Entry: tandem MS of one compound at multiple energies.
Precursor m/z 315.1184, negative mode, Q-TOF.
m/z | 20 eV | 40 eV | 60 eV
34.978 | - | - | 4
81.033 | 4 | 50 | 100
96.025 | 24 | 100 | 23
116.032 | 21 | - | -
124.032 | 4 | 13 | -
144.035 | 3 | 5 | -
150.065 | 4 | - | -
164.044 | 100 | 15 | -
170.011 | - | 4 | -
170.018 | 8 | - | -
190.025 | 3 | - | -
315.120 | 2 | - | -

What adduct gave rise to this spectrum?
[M-H]-
Which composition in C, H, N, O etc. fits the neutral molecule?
C12H15F3N6O
Which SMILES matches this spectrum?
Cc1nn(C)c(C)c1NC(=O)Nc1ccn(CC(F)(F)F)n1
